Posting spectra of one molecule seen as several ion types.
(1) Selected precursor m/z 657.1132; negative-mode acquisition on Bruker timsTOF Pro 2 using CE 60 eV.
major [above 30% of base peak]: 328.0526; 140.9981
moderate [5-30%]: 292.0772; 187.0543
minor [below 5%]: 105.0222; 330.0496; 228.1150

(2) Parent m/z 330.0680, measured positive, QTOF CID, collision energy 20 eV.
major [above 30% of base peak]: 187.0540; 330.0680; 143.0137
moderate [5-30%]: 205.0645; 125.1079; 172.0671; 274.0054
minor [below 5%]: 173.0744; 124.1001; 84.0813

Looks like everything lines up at 329.0602 from 657.1132 as [2M-H]-; 329.0607 from 330.0680 as [M+H]+ neutral.
FORMULA: C13H16ClN3O3S
FRAGMENTS: from the [2M-H]- precursor, 328.0526 C13H15ClN3O3S-, 187.0543 C7H11N2O2S-
SMILES: CC(C)Cn1cnc(S(=O)(=O)Nc2cc(O)ccc2Cl)c1
